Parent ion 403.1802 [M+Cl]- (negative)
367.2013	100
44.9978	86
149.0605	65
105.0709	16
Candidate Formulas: C15H28N8OS (+0.3 ppm), C16H34Cl2N4O (-0.5 ppm), C22H28N2O3 (+2.2 ppm); 24 CHNOPSFCl formulas within 5 ppm
Formula: C22H28N2O3
Fragments: 367.2013 C22H27N2O3-, 149.0605 C9H9O2-, 105.0709 C8H9-
Rdbe: 10
Smiles: COc1cccc(C(=O)NN(C(=O)c2cc(C)cc(C)c2)C(C)(C)C)c1C
Name: Methoxyfenozide
Instrument: Orbitrap ID-X, MSn scans merged into one pseudo-MS2
Collision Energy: NCE 15/20/40/60 merged
